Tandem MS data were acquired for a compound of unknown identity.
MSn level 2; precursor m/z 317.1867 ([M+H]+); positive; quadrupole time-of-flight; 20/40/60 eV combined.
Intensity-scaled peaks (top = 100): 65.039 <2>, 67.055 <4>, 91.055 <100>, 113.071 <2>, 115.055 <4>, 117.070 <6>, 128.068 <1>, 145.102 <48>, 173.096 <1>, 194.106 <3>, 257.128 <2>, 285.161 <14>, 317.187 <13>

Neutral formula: C18H24N2O3
Anyone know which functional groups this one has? amide; methoxy; carbamate; benzene ring; pyrrolidine
Q: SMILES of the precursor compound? COC(=O)N1CCC(NC(=O)C2(Cc3ccccc3)CCC2)C1
